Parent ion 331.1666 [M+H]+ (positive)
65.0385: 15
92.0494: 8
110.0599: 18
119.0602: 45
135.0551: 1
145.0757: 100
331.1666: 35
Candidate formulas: C19H18N6 (+0.1 ppm), C11H19F5N6 (+0.6 ppm), C11H22N8O2S (+2.1 ppm), C8H21ClF2N10 (-4.2 ppm); 26 CHNOPSFCl formulas within 5 ppm
Give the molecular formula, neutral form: C19H18N6
Fragment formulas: 145.0757 C9H9N2+; 119.0602 C7H7N2+
SMILES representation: Cc1ccc2nc(CNc3cc(-c4ccccn4)nc(C)n3)cn2c1
Which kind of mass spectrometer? Orbitrap ID-X, MSn scans merged into one pseudo-MS2
Collision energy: stepped or merged NCE 20/30/40/60
